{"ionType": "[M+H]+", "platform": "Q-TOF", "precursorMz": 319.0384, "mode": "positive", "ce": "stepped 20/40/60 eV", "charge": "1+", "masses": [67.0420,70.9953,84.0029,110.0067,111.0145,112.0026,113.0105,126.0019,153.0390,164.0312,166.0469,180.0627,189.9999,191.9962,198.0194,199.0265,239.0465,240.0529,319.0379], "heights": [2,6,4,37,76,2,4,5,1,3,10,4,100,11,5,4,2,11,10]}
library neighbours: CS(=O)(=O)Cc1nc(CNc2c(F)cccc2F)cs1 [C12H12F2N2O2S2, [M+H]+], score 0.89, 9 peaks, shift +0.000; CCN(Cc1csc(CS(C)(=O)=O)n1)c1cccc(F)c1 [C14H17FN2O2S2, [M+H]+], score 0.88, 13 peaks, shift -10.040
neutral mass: 318.0308
formula: C12H12F2N2O2S2
smiles: CS(=O)(=O)Cc1nc(CNc2ccc(F)c(F)c2)cs1
